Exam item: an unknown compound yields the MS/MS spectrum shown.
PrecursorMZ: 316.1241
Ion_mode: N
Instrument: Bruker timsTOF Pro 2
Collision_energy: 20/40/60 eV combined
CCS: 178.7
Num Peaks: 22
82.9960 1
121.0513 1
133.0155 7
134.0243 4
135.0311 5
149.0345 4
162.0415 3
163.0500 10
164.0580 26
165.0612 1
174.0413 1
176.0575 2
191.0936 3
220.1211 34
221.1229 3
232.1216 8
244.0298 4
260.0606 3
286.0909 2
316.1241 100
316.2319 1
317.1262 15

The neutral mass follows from [M-H]- as 316.1241 + 1.0073 = 317.1314 Da.
40 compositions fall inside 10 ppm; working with C15H19N5OS (+1.1 ppm; RDBE 9).
Here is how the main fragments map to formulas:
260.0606 C11H10N5OS-, loss of butene (C4H8)
244.0298 C10H6N5OS-, loss of C5H12
232.1216 C11H14N5O-, loss of C4H4S
220.1211 C10H14N5O-, loss of C5H4S
164.0580 C6H6N5O-, loss of C9H12S
163.0500 C6H5N5O-, loss of C9H13S
135.0311 C5H3N4O-, loss of C10H15NS
134.0243 C5H2N4O-, loss of C10H16NS
133.0155 C5HN4O-, loss of C10H17NS
Fragment-to-structure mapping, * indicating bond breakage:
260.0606 *n1ncc2c(=O)[nH]c(N(C)Cc3cccs3)nc21
244.0298 *N(Cc1cccs1)c1nc2c(cnn2*)c(=O)[nH]1
232.1216 *CN(C)c1nc2c(cnn2C(C)(C)C)c(=O)[nH]1
220.1211 *N(C)c1nc2c(cnn2C(C)(C)C)c(=O)[nH]1
So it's CN(Cc1cccs1)c1nc2c(cnn2C(C)(C)C)c(=O)[nH]1, which fits C15H19N5OS.
